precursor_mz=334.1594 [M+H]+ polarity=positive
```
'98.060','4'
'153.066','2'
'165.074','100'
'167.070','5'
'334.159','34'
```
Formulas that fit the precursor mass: C14H24FN3O3S (-0.4 ppm), C9H25ClFN7OS (+2.2 ppm), C17H23N3O2S (+3.1 ppm), C10H20FN9OS (+7.7 ppm), C16H22F3NO3 (-9.2 ppm); 46 CHNOPSFCl formulas within 10 ppm
State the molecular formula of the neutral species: C17H23N3O2S
Please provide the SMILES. c1(C(C)NC(=O)NCc2c(C)noc2C)ccc(SCC)cc1
Identity: 3-[(3,5-dimethyl-1,2-oxazol-4-yl)methyl]-1-{1-[4-(ethylsulfanyl)phenyl]ethyl}urea
Instrument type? Bruker timsTOF Pro 2
Energy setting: 20 eV
Collision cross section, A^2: 171.3
